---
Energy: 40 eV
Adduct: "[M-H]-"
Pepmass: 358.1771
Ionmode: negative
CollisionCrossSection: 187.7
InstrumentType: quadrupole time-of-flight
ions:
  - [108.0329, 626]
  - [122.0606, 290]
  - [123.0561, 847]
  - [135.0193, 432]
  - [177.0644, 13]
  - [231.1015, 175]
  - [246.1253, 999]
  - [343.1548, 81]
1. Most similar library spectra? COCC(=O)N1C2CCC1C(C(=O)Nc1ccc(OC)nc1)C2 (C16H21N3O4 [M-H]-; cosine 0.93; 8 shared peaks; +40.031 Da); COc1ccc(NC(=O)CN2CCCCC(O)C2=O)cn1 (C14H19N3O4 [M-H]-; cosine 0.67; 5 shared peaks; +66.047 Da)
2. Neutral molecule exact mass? 359.1845
3. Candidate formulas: C19H25N3O4 (-0.4 ppm), C12H30FN5O2S2 (+5.2 ppm), C14H31F2N3OS2 (-9.1 ppm); 50 CHNOPSFCl formulas within 10 ppm
4. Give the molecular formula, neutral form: C19H25N3O4
5. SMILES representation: COc1ccc(NC(=O)C2CC3CCC2N3C(=O)C2CCOCC2)cn1
